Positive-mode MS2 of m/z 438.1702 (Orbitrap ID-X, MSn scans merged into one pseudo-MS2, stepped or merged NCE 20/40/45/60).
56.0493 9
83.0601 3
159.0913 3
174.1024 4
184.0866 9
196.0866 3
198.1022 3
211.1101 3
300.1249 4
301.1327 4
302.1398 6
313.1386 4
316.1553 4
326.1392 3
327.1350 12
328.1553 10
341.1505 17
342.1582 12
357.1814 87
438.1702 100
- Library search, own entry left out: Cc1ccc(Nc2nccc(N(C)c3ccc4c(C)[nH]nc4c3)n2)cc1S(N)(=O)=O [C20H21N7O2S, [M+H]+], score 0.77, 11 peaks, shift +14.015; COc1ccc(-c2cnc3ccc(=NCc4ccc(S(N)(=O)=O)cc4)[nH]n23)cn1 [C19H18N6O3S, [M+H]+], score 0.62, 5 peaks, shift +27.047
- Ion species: [M+H]+
- Assigned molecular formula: C21H23N7O2S
- How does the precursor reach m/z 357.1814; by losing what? H3NO2S
- What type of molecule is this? Amines
- Give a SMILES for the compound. Cc1ccc(Nc2nccc(N(C)c3ccc4c(C)n(C)nc4c3)n2)cc1S(N)(=O)=O
- Compound: Pazopanib
